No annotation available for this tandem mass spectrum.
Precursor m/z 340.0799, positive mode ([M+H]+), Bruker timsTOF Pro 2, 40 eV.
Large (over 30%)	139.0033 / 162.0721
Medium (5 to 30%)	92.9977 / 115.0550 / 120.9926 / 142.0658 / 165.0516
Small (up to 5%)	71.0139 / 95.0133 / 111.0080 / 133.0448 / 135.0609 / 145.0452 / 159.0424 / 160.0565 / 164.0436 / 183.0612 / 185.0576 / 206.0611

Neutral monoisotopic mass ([M+H]+): 340.0799 - 1.0073 = 339.0726 Da
Mass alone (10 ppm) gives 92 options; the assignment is C16H12F3NO4, error +2.3 ppm, RDBE 10.
Major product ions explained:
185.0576 C10H8F3+, loss of C6H5NO4
165.0516 C10H7F2+, loss of C6H6FNO4
145.0452 C10H6F+, loss of C6H7F2NO4
139.0033 C6H3O4+, loss of C10H10F3N
111.0080 C5H3O3+, loss of C11H10F3NO
95.0133 C5H3O2+, loss of C11H10F3NO2
Give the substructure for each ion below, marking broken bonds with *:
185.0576 *C1CC1c1ccccc1C(F)(F)F
139.0033 *C(=O)c1cc(C(=O)O)co1
111.0080 *c1cc(C(=O)O)co1
Output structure O=C(O)c1coc(C(=O)NC2CC2c2ccccc2C(F)(F)F)c1, formula C16H12F3NO4.
